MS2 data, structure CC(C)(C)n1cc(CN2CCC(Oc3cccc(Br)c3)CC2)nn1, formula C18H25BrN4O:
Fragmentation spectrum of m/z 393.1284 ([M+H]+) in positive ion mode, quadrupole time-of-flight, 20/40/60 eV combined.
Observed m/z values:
BIG PEAKS (30-100%): m/z 137.108	268.033 [C12H15BrNO+]	337.066 [C14H18BrN4O+]	393.129 [C18H26BrN4O+]
MID-SIZE PEAKS (5-30%): m/z 94.066 [C6H8N+]	120.082	309.060
Ion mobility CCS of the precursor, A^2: 199.2
